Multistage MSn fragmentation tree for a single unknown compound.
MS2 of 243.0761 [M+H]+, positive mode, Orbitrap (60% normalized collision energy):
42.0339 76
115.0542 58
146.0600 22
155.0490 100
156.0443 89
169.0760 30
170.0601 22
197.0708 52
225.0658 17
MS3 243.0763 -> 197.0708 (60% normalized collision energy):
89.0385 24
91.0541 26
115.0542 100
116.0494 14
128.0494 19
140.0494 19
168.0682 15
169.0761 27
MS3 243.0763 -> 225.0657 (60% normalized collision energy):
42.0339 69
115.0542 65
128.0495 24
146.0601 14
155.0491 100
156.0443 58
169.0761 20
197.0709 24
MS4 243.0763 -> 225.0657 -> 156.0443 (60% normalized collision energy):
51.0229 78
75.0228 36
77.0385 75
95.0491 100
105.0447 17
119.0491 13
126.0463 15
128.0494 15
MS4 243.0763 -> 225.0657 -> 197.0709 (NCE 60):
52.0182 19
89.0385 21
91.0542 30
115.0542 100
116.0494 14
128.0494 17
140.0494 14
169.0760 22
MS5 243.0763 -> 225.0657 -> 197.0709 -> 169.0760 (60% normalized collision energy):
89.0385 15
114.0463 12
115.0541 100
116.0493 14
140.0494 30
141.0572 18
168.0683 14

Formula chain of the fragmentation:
C13H11N2O3+ -(CH2O2)-> C12H9N2O+
C13H11N2O3+ -(H2O)-> C13H9N2O2+ -(CO)-> C12H9N2O+ -(CO)-> C11H9N2+
1. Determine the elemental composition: C13H10N2O3
2. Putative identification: 3-(1-benzofuran-3-yl)-1-methyl-1H-pyrazole-4-carboxylic acid
3. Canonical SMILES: Cn1cc(C(=O)O)c(-c2coc3ccccc23)n1
